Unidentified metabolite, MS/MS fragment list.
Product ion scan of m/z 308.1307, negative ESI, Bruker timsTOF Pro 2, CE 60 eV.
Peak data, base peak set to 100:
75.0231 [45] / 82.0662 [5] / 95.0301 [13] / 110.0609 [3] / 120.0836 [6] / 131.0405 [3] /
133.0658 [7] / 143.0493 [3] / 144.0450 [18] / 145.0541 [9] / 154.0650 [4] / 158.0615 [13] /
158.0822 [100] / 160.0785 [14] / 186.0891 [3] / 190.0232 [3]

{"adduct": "[M-H]-", "neutral_mass": "309.1376", "precursor_ion": "C16H19FNO4-", "fragments": "158.0822 C7H12NO3-; 158.0615 C10H8NO-; 144.0450 C9H6NO-; 95.0301 C6H4F-; 75.0231 C6H3-", "formula": "C16H20FNO4", "rdbe": "7", "groups": "carboxylic acid, amide, benzene ring, aryl fluoride", "smiles": "CC(C(=O)N(CC(=O)O)C1CCOCC1)c1ccccc1F"}
